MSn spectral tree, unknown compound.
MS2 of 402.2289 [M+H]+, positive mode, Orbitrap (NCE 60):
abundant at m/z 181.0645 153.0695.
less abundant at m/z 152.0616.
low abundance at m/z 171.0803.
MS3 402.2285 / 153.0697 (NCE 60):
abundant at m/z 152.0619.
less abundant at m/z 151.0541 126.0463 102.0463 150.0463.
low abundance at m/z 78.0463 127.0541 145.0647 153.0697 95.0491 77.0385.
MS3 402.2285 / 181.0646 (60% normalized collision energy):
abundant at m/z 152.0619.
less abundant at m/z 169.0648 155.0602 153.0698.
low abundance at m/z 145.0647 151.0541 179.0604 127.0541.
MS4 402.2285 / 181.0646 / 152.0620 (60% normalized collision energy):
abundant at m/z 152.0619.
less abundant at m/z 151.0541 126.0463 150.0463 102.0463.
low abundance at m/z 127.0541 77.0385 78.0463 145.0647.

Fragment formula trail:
C24H28N5O+, minus C12H19N5O gives C12H9+
C24H28N5O+, minus C11H19N5 gives C13H9O+, minus CHO gives C12H8+
FORMULA	C24H27N5O
SMILES	CCNc1cc(C)nc(N2CCN(C(=O)c3ccc(-c4ccccc4)cc3)CC2)n1
